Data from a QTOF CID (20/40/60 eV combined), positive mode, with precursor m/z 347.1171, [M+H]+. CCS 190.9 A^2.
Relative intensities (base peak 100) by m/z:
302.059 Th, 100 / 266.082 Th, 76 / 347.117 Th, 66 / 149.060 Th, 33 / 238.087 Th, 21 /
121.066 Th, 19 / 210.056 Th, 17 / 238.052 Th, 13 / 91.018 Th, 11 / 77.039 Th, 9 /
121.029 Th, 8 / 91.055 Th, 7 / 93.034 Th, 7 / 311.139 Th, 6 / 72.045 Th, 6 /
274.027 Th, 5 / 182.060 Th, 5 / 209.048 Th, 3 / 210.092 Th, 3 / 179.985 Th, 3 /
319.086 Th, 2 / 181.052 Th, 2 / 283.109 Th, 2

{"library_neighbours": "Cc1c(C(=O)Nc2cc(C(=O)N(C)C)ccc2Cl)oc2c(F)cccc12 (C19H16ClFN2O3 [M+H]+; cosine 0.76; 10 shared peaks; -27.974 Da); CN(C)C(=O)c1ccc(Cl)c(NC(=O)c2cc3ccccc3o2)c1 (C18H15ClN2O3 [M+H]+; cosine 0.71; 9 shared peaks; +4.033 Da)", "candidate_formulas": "C12H22F3N2O2PS (+1.9 ppm), C18H19ClN2O3 (+4.1 ppm), C12H18N4O8 (-7.6 ppm); 89 CHNOPSFCl formulas within 10 ppm", "formula": "C18H19ClN2O3", "fragments": "302.059 C16H13ClNO3+; 266.082 C16H12NO3+; 238.087 C15H12NO2+; 238.052 C14H8NO3+; 210.056 C13H8NO2+; 149.060 C9H9O2+; 121.066 C8H9O+; 91.018 C6H3O+", "smiles": "c1(OCC)cccc(C(=O)Nc2cc(C(=O)N(C)C)ccc2Cl)c1"}
